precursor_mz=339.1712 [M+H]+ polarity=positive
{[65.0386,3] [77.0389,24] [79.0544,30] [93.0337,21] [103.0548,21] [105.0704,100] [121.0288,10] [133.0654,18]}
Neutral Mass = 338.1630
Formula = C20H22N2O3
Fragments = 105.0704 C8H9+; 103.0548 C8H7+; 93.0337 C6H5O+; 79.0544 C6H7+; 77.0389 C6H5+
Groups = amide; phenol; benzene ring; piperazine
Smiles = Cc1cccc(C(=O)N2CCN(C(=O)c3cccc(O)c3)CC2)c1C
Instrument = Bruker timsTOF Pro 2
Collision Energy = 60 eV
Ccs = 188.0
